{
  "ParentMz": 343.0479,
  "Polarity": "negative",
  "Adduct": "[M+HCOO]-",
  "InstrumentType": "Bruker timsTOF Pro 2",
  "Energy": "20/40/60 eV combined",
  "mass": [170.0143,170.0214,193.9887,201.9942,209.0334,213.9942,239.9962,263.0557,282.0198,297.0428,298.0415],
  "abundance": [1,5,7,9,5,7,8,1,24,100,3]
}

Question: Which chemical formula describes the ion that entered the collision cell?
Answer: C13H10F3N4O2S-
Question: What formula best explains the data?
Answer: C12H9F3N4S
Question: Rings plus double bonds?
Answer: 9
Question: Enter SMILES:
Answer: N#Cc1ccc(SCc2nncn2C)cc1C(F)(F)F
Question: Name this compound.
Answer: 4-{[(4-methyl-4H-1,2,4-triazol-3-yl)methyl]sulfanyl}-2-(trifluoromethyl)benzonitrile
